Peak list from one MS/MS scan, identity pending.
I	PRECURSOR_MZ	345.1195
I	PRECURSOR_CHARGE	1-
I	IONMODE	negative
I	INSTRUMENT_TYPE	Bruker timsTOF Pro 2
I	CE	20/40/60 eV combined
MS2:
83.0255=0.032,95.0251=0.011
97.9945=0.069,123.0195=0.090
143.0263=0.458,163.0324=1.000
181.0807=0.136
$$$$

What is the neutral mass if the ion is [M-H]-? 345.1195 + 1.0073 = 346.1268 Da.
Filtering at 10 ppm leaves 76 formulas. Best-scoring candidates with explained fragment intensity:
C11H19ClN8O3 -0.3 ppm, 100%
C10H19N8O4P +0.3 ppm, 100%
C14H20F2N4O2S -2.1 ppm, 100%
Same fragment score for C14H20F2N4O2S and C11H19ClN8O3; reported formula C14H20F2N4O2S (error -2.1 ppm, RDBE 6).
Subformula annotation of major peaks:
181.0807 C9H13N2S-, loss of C5H6F2N2O2
163.0324 C5H5F2N2O2-, loss of C9H14N2S
143.0263 C5H4FN2O2-, loss of C9H15FN2S
123.0195 C5H3N2O2-, loss of C9H16F2N2S
97.9945 C3H2N2S-, loss of C11H17F2N2O2
Taken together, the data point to 2-{[(5-cyclohexyl-1,3-thiazol-2-yl)carbamoyl]amino}-N-(2,2-difluoroethyl)acetamide (C14H20F2N4O2S; O=C(CNC(=O)Nc1ncc(C2CCCCC2)s1)NCC(F)F).
